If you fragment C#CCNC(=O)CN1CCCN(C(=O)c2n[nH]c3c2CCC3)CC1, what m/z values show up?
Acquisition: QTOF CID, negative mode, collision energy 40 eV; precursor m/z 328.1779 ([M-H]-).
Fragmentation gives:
5-30%: 117.0459 [C7H5N2-]	160.0511	176.0832 [C9H10N3O-]	183.0095	233.1424 [C12H17N4O-]	245.1427 [C13H17N4O-]
30-100%: 107.0631 [C6H7N2-]
